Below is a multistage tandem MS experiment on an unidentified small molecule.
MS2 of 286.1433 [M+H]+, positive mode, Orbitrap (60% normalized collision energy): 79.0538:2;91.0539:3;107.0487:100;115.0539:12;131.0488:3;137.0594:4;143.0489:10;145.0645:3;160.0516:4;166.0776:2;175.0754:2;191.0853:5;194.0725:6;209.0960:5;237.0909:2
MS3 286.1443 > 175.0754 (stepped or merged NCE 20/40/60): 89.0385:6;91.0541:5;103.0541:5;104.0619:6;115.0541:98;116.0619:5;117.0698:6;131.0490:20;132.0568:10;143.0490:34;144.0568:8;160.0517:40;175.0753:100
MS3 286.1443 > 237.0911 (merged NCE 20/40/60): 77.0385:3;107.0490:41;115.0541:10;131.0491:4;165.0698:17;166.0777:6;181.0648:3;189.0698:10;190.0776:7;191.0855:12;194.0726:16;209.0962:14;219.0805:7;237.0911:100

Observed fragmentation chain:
C17H20NO3+ -(C6H9NO)-> C11H11O2+
C17H20NO3+ -(CH7NO)-> C16H13O2+
{"formula": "C17H19NO3", "smiles": "Oc1ccc(CC2NCCc3cc(OC)c(O)cc32)cc1", "name": "Coclaurine", "reported_from": "Annona muricata, Stephania excentrica, Ziziphus jujuba and 30 more"}
